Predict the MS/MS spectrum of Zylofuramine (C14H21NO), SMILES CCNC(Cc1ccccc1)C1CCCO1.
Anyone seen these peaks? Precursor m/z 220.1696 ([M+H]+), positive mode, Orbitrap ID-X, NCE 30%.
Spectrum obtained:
91.0543 999 C7H7+
220.1702 477 C14H22NO+
71.0492 166 C4H7O+
129.0701 154 C10H9+
175.1122 151 C12H15O+
157.1015 120 C12H13+
105.0700 55 C8H9+
46.0653 49 C2H8N+
